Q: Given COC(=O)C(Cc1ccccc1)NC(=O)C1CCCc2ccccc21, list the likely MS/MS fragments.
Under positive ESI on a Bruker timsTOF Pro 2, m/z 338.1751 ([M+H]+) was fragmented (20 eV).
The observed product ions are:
120.0811	44	C8H10N+
131.0860	89	C10H11+
163.0765	3	C10H11O2+
180.1027	100	C10H14NO2+
278.1538	10	C19H20NO+
306.1492	3	C20H20NO2+
338.1750	9	C21H24NO3+
